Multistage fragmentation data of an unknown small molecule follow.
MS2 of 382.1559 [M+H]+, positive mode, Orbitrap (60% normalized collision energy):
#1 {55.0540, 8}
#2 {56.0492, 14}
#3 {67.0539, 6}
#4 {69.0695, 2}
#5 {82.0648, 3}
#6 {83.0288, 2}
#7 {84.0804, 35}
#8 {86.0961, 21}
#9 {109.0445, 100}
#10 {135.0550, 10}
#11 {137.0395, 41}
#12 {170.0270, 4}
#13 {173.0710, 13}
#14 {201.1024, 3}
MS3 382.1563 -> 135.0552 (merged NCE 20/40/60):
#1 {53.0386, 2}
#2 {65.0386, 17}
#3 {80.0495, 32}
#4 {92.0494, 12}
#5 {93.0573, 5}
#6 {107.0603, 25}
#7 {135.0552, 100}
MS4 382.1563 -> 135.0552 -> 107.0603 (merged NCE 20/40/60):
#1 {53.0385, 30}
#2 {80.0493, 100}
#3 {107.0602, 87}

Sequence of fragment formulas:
C21H21FN3O3+ -(C14H14FNO2)-> C7H7N2O+ -(CO)-> C6H7N2+
Molecular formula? C21H20FN3O3
Output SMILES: O=C(C1Cc2cc(F)ccc2O1)N1CCC(n2c(=O)[nH]c3ccccc32)CC1
